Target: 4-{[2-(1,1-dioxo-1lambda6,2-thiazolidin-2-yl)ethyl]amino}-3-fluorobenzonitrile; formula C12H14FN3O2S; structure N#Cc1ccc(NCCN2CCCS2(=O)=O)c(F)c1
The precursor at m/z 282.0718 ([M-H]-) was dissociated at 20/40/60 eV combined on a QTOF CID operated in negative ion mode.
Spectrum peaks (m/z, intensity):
tall: m/z 91.9815 / 120.0130 / 282.0723
medium: m/z 63.9629 / 64.9706 / 135.0363
short: m/z 216.0951
CCS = 159.6
